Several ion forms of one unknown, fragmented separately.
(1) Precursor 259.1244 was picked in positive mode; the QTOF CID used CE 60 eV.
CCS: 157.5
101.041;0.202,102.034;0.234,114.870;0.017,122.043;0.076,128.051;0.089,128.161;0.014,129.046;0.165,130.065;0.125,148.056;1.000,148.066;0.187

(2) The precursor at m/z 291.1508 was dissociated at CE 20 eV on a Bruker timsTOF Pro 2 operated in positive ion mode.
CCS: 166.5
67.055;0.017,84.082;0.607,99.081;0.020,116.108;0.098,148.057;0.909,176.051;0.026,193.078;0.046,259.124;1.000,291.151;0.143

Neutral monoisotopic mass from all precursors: 290.1433 from 259.1244 as [M+H-CH3OH]+; 290.1435 from 291.1508 as [M+H]+.
Formula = C16H19FN2O2
Fragments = from the [M+H]+ precursor, 259.124 C15H16FN2O+, 193.078 C10H10FN2O+, 148.057 C9H7FN+, 116.108 C6H14NO+, 84.082 C5H10N+
Smiles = COCC1CCC1NC(=O)Cc1c[nH]c2cc(F)ccc12
Name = 2-(6-fluoro-1H-indol-3-yl)-N-[(1R,2S)-2-(methoxymethyl)cyclobutyl]acetamide
